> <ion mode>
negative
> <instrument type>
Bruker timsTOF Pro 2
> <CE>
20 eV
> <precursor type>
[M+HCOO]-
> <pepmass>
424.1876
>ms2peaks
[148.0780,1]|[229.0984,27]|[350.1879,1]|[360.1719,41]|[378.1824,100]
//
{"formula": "C22H25N3O3", "smiles": "O=C(NCc1cccc(NC(=O)C2CCC2)c1)NC1c2ccccc2CC1O", "name": "N-[3-({[(2-hydroxy-2,3-dihydro-1H-inden-1-yl)carbamoyl]amino}methyl)phenyl]cyclobutanecarboxamide"}
